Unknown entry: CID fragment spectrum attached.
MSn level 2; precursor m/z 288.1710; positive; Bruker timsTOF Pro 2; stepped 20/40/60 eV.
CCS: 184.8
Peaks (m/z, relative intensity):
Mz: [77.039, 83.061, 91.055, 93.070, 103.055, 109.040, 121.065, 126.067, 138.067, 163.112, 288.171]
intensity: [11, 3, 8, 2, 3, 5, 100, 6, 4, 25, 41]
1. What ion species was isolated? [M+H]+
2. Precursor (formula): C16H22N3O2+
3. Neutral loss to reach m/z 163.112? C5H7N3O
4. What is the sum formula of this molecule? C16H21N3O2
5. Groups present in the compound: amide; benzene ring; pyrazole
6. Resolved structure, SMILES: CCCOc1ccc(CNC(=O)c2ccnn2C)c(C)c1
